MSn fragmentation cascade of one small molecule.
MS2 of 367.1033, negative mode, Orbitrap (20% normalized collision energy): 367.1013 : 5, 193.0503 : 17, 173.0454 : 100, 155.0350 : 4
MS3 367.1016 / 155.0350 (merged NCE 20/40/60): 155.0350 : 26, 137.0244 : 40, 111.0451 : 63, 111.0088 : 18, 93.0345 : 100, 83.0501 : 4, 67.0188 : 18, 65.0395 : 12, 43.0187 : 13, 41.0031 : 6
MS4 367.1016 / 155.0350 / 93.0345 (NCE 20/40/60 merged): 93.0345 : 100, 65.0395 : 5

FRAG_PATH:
C17H19O9-, minus C10H12O5 gives C7H7O4-, minus CH2O3 gives C6H5O-
{"adduct": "[M-H]-", "formula": "C17H20O9", "np_class": "Shikimates and Phenylpropanoids > Phenylpropanoids (C6-C3)", "smiles": "COc1cc(C=CC(=O)OC2C(O)CC(O)(C(=O)O)CC2O)ccc1O", "name": "4-Feruloylquinic acid"}
